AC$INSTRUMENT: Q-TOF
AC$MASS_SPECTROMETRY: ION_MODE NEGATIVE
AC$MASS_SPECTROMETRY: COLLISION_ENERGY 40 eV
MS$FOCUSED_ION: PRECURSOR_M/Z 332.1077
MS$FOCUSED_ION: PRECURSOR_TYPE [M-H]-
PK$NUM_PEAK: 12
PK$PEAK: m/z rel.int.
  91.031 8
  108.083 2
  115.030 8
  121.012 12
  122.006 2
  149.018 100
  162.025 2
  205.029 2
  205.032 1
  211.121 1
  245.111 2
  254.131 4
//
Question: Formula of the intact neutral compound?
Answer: C16H19N3O3S
Question: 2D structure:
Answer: O=C(NC(C(=O)O)C1CCCCC1)c1ccc(-c2cc[nH]n2)s1
